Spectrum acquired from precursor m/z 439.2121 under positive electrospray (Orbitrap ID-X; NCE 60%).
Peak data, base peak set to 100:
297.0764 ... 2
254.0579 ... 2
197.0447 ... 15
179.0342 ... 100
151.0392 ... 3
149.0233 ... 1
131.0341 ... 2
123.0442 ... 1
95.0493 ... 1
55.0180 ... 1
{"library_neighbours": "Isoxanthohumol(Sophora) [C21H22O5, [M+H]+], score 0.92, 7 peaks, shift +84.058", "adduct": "[M+H]+", "candidate_formulas": "C26H30O6 (+1.3 ppm), C14H30F4N6O3S (+2.7 ppm), C14H25F3N10O3 (-3.4 ppm); 75 CHNOPSFCl formulas within 5 ppm", "formula": "C26H30O6", "precursor_ion": "C26H31O6+", "fragments": "179.0342 C9H7O4+; 151.0392 C8H7O3+", "class": "Flavonoids / Flavans", "np_class": "Shikimates and Phenylpropanoids; Flavonoids; Flavanones", "smiles": "O1c2c(CC(CC=C(C)C)C(=C)C)c(O)cc(OC)c2C(=O)CC1c1ccc(O)cc1O", "name": "Kurarinone", "main_family": "Fabaceae"}
